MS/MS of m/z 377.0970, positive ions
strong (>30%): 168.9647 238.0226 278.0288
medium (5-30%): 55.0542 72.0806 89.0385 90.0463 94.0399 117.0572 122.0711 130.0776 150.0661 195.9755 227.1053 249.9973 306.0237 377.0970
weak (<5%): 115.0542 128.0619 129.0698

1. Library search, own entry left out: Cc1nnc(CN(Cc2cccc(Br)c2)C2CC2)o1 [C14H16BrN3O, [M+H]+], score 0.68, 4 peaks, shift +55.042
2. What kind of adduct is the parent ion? [M+H]+
3. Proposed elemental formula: C17H21BrN4O
4. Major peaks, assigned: 278.0288 C12H13BrN3+; 238.0226 C11H13BrN+; 227.1053 C13H13N3O+; 168.9647 C7H6Br+; 72.0806 C4H10N+
5. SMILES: CCn1cc(NC(=O)C(c2ccc(Br)cc2)N2CCCC2)cn1
6. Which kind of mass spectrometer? Orbitrap ID-X, MSn scans merged into one pseudo-MS2
7. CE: NCE 20/30/40/60 merged
